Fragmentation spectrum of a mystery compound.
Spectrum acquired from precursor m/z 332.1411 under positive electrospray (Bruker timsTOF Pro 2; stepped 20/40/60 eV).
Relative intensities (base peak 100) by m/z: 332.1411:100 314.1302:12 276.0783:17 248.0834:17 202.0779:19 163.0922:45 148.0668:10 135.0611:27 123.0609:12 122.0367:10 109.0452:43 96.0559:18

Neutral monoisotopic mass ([M+H]+): 332.1411 - 1.0073 = 331.1338 Da
Searched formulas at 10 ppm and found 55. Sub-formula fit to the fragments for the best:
C10H18FN9OS -0.2 ppm, 92%
C17H18FN3O3 +1.8 ppm, 96%
C12H19ClFN7O +4.4 ppm, 87%
C10H15F2N9O2 +6.5 ppm, 96%
Equally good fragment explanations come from C17H18FN3O3 and C10H15F2N9O2. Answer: C17H18FN3O3, with +1.8 ppm error and RDBE 10.
MS2 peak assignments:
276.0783 C13H11FN3O3+, loss of C4H8
202.0779 C11H9FN3+, loss of C6H10O3
163.0922 C11H12F+, loss of C6H7N3O3
109.0452 C7H6F+, loss of C10H13N3O3; fluorobenzyl
96.0559 C4H6N3+, loss of C13H13FO3
Assign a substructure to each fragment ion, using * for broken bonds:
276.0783 *C(*)(C(=O)Nc1ccn(CC(=O)O)n1)c1ccc(F)cc1
163.0922 *C1(c2ccc(F)cc2)CC1(C)C
96.0559 *Cn1ccc(N*)n1
What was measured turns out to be O=C(O)Cn1ccc(NC(=O)C2(c3ccc(F)cc3)CC2(C)C)n1, i.e. C17H18FN3O3.
Isomeric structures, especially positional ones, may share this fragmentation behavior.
